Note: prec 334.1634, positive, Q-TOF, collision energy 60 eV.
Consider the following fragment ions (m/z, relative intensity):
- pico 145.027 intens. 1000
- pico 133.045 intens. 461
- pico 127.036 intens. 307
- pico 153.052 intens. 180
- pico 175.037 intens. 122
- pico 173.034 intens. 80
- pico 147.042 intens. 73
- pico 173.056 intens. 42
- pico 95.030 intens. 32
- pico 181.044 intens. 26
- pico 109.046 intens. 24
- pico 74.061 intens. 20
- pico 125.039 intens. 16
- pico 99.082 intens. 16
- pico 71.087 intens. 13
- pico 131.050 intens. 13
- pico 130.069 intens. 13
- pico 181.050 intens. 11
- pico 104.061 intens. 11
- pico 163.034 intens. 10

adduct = [M+H]+
formula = C16H22F3NO3
name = N-{2-hydroxy-3-[4-(trifluoromethyl)phenoxy]propyl}-3,3-dimethylbutanamide
smiles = CC(C)(C)CC(=O)NCC(O)COc1ccc(C(F)(F)F)cc1
